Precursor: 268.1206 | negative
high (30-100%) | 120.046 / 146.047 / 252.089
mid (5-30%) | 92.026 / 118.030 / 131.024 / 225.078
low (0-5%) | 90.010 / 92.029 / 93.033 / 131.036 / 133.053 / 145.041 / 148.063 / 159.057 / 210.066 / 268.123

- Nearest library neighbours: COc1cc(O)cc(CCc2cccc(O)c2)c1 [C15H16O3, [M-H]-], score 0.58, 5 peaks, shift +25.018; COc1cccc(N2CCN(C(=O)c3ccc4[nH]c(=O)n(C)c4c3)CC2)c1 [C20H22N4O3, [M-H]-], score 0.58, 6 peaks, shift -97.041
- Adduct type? [M-H]-
- What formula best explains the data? C14H15N5O
- Annotated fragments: 252.089 C13H10N5O-, 146.047 C6H4N5-, 120.046 C7H6NO-
- Degree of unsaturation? 10
- Structure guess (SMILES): C(Nc1ncnc2c1cnn2C)c1cccc(OC)c1
- Which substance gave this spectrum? N-[(3-methoxyphenyl)methyl]-1-methyl-1H-pyrazolo[3,4-d]pyrimidin-4-amine
- Instrument: Bruker timsTOF Pro 2
- CE: 40 eV
- CCS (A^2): 165.6
